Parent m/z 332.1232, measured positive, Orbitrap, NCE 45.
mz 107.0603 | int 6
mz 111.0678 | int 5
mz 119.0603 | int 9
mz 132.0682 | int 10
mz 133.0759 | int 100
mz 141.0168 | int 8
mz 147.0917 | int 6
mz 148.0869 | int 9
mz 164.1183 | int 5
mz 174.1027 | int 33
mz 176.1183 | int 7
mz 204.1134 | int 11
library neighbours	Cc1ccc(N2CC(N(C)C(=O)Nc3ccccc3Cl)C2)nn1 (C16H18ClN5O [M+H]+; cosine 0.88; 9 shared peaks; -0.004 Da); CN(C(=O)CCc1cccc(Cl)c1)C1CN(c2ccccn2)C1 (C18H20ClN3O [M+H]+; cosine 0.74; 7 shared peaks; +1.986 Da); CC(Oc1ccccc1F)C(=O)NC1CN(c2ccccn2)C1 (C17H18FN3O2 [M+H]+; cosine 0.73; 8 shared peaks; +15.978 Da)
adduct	[M+H]+
neutral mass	331.1155
candidate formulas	C10H18N7O4P (+0.4 ppm), C11H26ClN3O2S2 (+1.3 ppm), C17H18FN3OS (+1.4 ppm), C9H22FN5O3S2 (+3.4 ppm), C15H23FNO2PS (-3.6 ppm); 24 CHNOPSFCl formulas within 5 ppm
formula	C17H18FN3OS
precursor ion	C17H19FN3OS+
fragments	204.1134 C11H14N3O+; 174.1027 C10H12N3+; 133.0759 C8H9N2+; 132.0682 C8H8N2+; 119.0603 C7H7N2+
smiles	CN(C(=O)CSc1ccc(F)cc1)C1CN(c2ccccn2)C1
